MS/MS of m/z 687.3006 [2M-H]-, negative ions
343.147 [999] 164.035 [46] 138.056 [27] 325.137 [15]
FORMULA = C19H21FN2O3
FRAGMENTS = 343.147 C19H20FN2O3-; 164.035 C8H6NO3-
RDBE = 10
SMILES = Cc1cc(O)cc(=O)n1CC(=O)NCC1(Cc2ccc(F)cc2)CC1
INSTRUMENT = Bruker timsTOF Pro 2
COLLISION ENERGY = 20/40/60 eV combined
CCS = 254.7
